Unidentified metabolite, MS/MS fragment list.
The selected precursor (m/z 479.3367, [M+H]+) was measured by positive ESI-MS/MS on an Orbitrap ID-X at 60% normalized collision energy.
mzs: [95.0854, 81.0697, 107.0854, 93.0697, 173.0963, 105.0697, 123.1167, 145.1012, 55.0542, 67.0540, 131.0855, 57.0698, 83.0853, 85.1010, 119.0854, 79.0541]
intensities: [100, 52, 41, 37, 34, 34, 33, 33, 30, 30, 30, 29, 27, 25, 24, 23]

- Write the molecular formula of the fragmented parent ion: C28H47O6+
- Diagnostic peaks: 57.0698 = butyl cation
- Elemental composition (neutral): C28H46O6
- How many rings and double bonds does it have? 6
- Class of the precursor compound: Lipids and lipid-like molecules > Steroids and steroid derivatives > Bile acids, alcohols and derivatives
- Structure, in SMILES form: CC(C)C(C)CC(O)C(C)(O)C1CCC2(O)C3=CC(=O)C4CC(O)C(O)CC4(C)C3CCC12C
- Organisms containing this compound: Polyporus umbellatus
